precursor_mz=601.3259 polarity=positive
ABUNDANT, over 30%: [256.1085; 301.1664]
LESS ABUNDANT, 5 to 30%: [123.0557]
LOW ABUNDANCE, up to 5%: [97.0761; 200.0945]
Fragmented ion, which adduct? [2M+H]+. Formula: C16H20N4O2. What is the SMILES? Cc1ccc(C(=O)N(C)C)cc1NC(=O)c1cnn(C)c1C. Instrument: Bruker timsTOF Pro 2. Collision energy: 20/40/60 eV combined. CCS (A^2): 235.3.
